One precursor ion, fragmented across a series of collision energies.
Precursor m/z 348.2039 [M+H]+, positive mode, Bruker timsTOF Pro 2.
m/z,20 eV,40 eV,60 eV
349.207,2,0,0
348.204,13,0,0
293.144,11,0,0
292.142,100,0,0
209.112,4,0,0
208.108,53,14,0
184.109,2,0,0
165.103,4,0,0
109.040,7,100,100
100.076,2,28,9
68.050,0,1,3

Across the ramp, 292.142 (C13H18N5O3+) is the base peak at the low end and 109.040 (C5H5N2O+) at the high end.
1. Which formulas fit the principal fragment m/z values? 292.142 C13H18N5O3+; 208.108 C10H14N3O2+; 109.040 C5H5N2O+; 100.076 C5H10NO+
2. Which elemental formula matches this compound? C17H25N5O3
3. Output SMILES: COC1CC(c2nc(C)no2)N(C(=O)c2cc(C)n(C(C)(C)C)n2)C1
